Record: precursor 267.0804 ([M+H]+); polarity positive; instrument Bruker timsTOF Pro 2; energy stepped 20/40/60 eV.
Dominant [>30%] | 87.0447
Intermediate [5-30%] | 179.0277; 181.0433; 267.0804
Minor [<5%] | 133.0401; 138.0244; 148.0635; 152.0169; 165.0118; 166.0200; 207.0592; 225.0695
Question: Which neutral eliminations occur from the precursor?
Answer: C4H8O2 (C4H8O2) to 179.0277
Question: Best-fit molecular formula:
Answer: C12H14N2O3S
Question: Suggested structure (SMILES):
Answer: C(CSc1nc2ccc(OC)cc2[nH]1)OC(C)=O
